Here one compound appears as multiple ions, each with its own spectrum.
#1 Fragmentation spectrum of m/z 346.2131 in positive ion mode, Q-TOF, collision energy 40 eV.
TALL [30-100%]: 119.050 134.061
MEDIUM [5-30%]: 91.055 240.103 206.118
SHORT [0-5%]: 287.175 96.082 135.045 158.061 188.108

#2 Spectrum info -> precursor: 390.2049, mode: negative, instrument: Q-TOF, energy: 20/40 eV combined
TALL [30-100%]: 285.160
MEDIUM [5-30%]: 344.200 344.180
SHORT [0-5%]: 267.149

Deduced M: 345.2058 from 346.2131 as [M+H]+; 345.2067 from 390.2049 as [M+HCOO]-.
1. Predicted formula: C19H27N3O3
2. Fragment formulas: from the [M+HCOO]- precursor, 344.200 C19H26N3O3-, 285.160 C17H21N2O2-
3. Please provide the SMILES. NC(=O)CC1(O)CCCN(C(=O)c2cccc(CN3CCCC3)c2)C1
